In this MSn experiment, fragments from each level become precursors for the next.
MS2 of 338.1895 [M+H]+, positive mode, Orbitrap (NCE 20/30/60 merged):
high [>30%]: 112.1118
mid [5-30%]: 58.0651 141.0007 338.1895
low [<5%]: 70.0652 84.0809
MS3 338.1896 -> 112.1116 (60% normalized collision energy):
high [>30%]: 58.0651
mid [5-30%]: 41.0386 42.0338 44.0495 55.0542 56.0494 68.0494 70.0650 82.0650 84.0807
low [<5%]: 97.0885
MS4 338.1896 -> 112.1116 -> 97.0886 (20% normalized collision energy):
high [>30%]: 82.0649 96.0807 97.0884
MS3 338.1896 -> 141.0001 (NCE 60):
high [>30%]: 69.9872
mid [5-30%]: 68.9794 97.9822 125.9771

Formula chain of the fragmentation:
C17H28N3O2S+ -(C10H14N2O2S)-> C7H14N+ -(CH3)-> C6H11N+
C17H28N3O2S+ -(C11H23N3)-> C6H5O2S+
Formula	C17H27N3O2S
Smiles	COc1ccsc1C(=O)N1CCN(CC2CCCCN2C)CC1
